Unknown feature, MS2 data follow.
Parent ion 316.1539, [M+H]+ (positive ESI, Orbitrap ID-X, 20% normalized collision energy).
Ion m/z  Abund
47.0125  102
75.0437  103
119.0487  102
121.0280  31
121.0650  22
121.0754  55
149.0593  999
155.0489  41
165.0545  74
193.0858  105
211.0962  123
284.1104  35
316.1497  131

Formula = C18H21NO4
Smiles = COc1ccc(C2(CNC(=O)c3ccco3)CCOCC2)cc1
